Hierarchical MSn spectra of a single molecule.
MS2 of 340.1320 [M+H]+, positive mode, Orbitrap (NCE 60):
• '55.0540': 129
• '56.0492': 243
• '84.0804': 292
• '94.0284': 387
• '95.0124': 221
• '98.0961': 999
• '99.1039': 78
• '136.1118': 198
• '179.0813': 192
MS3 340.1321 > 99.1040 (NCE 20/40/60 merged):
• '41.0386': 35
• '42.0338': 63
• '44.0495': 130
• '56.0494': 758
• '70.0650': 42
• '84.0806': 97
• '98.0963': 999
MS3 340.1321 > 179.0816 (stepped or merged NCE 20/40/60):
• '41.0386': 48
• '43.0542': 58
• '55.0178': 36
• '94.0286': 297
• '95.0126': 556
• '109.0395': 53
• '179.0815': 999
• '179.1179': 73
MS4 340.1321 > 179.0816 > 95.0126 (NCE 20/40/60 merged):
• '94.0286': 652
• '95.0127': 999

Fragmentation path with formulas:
C15H22N3O4S+ -(C9H9N2O4S)-> C6H13N+
C15H22N3O4S+ -(C6H11NO2S)-> C9H11N2O2+
FORMULA	C15H21N3O4S
NAME	4-METHYL-1-({5-[5-(PROPAN-2-YL)-1,3,4-OXADIAZOL-2-YL]FURAN-2-YL}SULFONYL)PIPERIDINE
SMILES	C1(C)CCN(S(=O)(=O)c2ccc(-c3nnc(C(C)C)o3)o2)CC1
